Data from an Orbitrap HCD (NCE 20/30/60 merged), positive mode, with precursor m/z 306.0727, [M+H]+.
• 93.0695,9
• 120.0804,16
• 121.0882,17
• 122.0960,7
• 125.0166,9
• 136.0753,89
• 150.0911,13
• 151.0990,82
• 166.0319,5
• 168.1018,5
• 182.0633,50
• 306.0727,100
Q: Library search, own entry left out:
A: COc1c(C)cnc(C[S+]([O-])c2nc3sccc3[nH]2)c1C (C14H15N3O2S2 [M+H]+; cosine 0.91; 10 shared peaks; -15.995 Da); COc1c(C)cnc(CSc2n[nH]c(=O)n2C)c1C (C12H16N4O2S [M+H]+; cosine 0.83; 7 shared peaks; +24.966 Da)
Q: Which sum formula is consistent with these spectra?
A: C14H15N3OS2
Q: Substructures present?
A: methoxy, thioether, pyridine, thiophene, imidazole
Q: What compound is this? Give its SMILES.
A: COc1c(C)cnc(CSc2nc3sccc3[nH]2)c1C
